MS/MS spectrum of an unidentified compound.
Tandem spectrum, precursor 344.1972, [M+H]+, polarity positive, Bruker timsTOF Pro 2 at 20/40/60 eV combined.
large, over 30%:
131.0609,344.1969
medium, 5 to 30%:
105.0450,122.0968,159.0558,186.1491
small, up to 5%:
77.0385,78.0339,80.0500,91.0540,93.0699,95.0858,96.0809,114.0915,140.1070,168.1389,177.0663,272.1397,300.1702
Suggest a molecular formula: C19H25N3O3. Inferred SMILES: CCOC1CC(O)C12CCN(C(=O)Cc1cn3ccccc3n1)CC2.
